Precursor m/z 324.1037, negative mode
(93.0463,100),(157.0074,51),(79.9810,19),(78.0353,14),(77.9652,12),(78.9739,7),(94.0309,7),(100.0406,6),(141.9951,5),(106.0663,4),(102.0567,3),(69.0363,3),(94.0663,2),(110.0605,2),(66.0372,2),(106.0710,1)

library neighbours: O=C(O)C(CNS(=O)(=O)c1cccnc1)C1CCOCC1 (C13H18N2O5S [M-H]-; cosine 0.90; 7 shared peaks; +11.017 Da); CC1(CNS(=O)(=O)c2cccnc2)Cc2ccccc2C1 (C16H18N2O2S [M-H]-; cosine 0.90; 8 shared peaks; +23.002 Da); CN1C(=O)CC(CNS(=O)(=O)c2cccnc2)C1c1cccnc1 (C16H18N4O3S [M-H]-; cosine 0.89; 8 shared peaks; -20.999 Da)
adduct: [M-H]-
candidate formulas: C14H19N3O4S (+4.2 ppm), C11H23N3O4S2 (-6.2 ppm), C9H17F2N7O2S (-7.0 ppm); 54 CHNOPSFCl formulas within 10 ppm
formula: C14H19N3O4S
fragments: 157.0074 C5H5N2O2S-; 93.0463 C5H5N2-; 79.9810 H2NO2S-; 78.0353 C5H4N-; 77.9652 NO2S-
smiles: O=C(CCNS(=O)(=O)c1cccnc1)N1CCOCC12CC2
name: N-(3-{7-oxa-4-azaspiro[2.5]octan-4-yl}-3-oxopropyl)pyridine-3-sulfonamide
instrument: Bruker timsTOF Pro 2
collision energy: 60 eV
ccs: 173.6
